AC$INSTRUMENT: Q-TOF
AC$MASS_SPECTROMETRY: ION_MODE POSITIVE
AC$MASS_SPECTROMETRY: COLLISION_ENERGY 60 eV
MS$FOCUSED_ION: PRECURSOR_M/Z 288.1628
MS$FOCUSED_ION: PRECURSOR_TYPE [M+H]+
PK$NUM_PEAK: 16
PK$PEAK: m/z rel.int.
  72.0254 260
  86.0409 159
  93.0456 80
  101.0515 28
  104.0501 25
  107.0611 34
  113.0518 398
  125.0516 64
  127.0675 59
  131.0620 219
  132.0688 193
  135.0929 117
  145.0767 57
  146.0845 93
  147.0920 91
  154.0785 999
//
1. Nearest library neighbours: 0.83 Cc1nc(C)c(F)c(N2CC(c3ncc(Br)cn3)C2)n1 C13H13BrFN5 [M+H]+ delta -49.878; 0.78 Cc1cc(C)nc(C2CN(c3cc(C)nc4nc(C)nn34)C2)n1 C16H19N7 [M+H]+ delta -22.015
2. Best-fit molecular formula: C15H18FN5
3. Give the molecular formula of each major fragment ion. 154.0785 C7H9FN3+, 147.0920 C9H11N2+, 135.0929 C8H11N2+, 131.0620 C8H7N2+, 127.0675 C6H8FN2+, 125.0516 C6H6FN2+, 113.0518 C5H6FN2+, 93.0456 C5H5N2+
4. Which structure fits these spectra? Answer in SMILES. Cc1cc(C)nc(C2CN(c3nc(C)nc(C)c3F)C2)n1
5. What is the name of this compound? 4-[3-(4,6-dimethylpyrimidin-2-yl)azetidin-1-yl]-5-fluoro-2,6-dimethylpyrimidine
